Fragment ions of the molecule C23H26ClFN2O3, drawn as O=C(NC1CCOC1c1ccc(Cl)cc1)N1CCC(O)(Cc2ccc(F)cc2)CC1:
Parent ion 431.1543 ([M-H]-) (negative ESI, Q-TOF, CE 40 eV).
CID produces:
• [251.0597, 100] (C12H12ClN2O2-)
• [239.0610, 4]
• [239.0556, 6]
• [222.0319, 43] (C11H9ClNO2-)
• [141.0107, 5]
• [109.0464, 15] (C7H6F-)
CCS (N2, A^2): 208.0
